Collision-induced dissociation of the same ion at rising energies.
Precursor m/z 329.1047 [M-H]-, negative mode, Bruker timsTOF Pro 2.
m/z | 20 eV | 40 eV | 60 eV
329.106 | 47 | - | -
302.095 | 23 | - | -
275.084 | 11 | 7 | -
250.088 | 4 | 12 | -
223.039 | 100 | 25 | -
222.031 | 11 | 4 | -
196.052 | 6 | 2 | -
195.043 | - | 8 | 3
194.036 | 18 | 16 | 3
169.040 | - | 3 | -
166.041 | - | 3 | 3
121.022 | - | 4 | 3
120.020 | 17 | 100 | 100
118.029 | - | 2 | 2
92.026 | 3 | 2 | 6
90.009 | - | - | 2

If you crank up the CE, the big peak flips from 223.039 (C12H5N3O2-) to 120.020 (C5H2N3O-).
FORMULA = C19H14N4O2
SMILES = Cc1ccc(NC(=O)c2cccc(Oc3cnc(C#N)cn3)c2)cc1
